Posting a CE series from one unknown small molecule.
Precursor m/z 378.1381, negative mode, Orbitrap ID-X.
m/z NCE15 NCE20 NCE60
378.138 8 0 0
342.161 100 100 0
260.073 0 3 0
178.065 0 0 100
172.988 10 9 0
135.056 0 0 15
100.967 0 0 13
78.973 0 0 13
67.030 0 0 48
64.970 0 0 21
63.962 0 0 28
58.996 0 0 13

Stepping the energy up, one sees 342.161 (C14H24N5O3S-) lose its lead to 178.065 (C5H12N3O2S-).
{"adduct": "[M+Cl]-", "fragments": "342.161 C14H24N5O3S-, 178.065 C5H12N3O2S-, 135.056 C7H7N2O-, 78.973 HNO2S-, 67.030 C3H3N2-, 64.970 HO2S-, 63.962 O2S-", "formula": "C14H25N5O3S", "smiles": "CN1CCN(S(=O)(=O)NC2CC(Cn3cccn3)CC2O)CC1"}
